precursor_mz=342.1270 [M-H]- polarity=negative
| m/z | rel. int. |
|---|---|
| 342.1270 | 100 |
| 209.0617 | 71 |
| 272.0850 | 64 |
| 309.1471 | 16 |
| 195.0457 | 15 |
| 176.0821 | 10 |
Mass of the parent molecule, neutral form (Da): 343.1354. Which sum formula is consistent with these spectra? C18H21N3O2S. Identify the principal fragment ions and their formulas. 272.0850 C14H14N3OS-. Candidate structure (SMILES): Cc1ccc(C(=O)CSc2ccc(NC(=O)C(C)C)nn2)c(C)c1. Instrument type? Orbitrap ID-X. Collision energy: NCE 20%.
